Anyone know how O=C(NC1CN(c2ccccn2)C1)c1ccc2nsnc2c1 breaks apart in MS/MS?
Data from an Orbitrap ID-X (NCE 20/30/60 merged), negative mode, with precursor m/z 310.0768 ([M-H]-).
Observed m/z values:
ms2 = [
    (41.9980, 3),
    (107.9906, 4),
    (108.9859, 8),
    (135.0015, 34),
    (149.0170, 7),
    (153.0119, 46),
    (177.0118, 8),
    (204.0227, 100),
    (310.0759, 40)
]
